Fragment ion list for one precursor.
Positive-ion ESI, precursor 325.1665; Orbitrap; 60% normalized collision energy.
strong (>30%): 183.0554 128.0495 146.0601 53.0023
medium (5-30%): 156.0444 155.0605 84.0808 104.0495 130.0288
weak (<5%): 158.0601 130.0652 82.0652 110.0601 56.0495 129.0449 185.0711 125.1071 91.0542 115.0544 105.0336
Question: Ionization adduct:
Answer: [M+H]+
Question: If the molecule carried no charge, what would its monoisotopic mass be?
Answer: 324.1586
Question: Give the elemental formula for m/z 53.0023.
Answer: C3HO+
Question: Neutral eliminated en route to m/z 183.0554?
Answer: C7H14N2O
Question: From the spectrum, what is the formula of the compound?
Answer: C18H20N4O2
Question: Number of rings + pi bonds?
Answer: 11
Question: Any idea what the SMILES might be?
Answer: CNC(=O)C1CCCN(C(=O)c2cncnc2-c2ccccc2)C1
